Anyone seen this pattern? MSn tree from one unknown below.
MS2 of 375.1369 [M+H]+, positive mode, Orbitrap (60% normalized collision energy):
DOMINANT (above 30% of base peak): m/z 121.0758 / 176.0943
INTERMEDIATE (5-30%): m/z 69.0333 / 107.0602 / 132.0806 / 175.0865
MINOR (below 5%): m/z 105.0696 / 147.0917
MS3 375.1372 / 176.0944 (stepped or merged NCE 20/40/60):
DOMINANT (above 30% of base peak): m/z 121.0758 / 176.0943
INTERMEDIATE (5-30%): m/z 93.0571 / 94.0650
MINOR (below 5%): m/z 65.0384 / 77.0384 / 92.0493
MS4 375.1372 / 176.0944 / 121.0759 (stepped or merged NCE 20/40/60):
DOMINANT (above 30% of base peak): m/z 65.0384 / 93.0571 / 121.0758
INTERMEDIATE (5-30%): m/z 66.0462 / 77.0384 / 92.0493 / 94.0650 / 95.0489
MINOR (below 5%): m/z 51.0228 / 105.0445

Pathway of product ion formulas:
C19H23N2O4S+, minus C9H11O3S gives C10H12N2O+, minus C3H3O gives C7H9N2+
- State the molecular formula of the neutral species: C19H22N2O4S
- SMILES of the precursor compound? COc1cc(C)c(C)cc1S(=O)(=O)Nc1ccc(N2CCCC2=O)cc1
